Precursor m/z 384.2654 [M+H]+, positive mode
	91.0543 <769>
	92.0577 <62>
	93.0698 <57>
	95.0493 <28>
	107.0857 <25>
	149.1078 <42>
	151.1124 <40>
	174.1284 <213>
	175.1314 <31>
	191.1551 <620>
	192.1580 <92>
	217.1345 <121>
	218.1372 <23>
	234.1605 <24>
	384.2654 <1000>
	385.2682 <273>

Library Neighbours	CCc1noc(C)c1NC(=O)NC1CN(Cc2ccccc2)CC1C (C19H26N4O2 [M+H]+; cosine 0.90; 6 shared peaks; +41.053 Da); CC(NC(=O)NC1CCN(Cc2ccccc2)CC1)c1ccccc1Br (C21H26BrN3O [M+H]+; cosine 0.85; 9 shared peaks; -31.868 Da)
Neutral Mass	383.2573
Formula	C23H33N3O2
Fragments	217.1345 C13H17N2O+; 191.1551 C12H19N2+; 174.1284 C12H16N+; 151.1124 C10H15O+; 149.1078 C9H13N2+; 93.0698 C7H9+; 91.0543 C7H7+
Smiles	C1C(NC(=O)NC23CC4CC(CC(O)(C4)C2)C3)CN(Cc2ccccc2)C1C
Instrument	Bruker timsTOF Pro 2
Collision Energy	20/40/60 eV combined
Ccs	195.7
